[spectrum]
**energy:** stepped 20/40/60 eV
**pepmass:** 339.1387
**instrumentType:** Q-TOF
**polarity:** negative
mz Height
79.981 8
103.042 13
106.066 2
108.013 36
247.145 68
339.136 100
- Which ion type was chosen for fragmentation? [M-H]-
- Monoisotopic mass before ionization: 340.1457
- Which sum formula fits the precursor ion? C16H23N2O4S-
- Major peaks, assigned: 247.145 C14H19N2O2-, 108.013 C2H6NO2S-, 103.042 C7H5N-
- Interpret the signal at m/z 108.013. C2H6NO2S-
- Loss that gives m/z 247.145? C2H4O2S
- What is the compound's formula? C16H24N2O4S
- In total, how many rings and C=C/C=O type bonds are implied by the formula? 6
- Moieties: amide, methoxy, sulfonamide, benzene ring, piperidine
- Best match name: 1-(ethanesulfonyl)-N-[4-(methoxymethyl)phenyl]piperidine-4-carboxamide
- Assigned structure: CCS(=O)(=O)N1CCC(C(=O)Nc2ccc(COC)cc2)CC1
